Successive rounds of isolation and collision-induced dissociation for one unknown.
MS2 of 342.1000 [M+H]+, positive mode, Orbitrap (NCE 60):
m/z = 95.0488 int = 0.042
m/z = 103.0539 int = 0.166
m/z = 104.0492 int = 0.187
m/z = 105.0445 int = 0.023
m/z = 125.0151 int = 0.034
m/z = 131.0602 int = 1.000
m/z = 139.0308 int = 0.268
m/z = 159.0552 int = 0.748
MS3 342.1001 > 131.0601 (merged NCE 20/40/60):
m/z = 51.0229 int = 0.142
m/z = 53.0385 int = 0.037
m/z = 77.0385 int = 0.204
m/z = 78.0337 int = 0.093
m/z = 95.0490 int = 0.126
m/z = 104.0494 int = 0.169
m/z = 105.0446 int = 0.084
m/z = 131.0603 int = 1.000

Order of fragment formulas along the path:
C18H17ClN3O2+ -(C10H10ClNO2)-> C8H7N2+
Formula: C18H16ClN3O2
Smiles: O=C(CCc1cccc(Cl)c1)NCc1nccnc1-c1ccco1
